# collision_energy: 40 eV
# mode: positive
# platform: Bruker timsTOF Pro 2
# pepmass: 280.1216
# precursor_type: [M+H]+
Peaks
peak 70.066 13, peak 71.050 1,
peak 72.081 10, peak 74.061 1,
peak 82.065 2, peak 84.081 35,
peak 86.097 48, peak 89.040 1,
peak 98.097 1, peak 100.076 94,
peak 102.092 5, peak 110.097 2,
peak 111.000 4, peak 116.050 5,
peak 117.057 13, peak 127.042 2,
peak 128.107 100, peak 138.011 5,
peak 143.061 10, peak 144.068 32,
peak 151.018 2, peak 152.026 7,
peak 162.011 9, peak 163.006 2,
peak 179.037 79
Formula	C14H18ClN3O
Smiles	N#Cc1ccc(Cl)cc1NCCN1CCCOCC1
